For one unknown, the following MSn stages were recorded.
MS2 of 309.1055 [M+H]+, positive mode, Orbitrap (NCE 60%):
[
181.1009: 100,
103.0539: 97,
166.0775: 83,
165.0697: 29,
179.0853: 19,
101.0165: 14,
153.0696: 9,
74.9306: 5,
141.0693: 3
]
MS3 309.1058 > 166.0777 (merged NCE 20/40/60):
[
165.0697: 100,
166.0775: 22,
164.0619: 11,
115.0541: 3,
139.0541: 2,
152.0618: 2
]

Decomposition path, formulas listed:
C18H17N2OS+ -(C5H7N2OS)-> C13H10+
1. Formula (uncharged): C18H16N2OS
2. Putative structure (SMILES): CC(C(=O)Nc1nccs1)(c1ccccc1)c1ccccc1
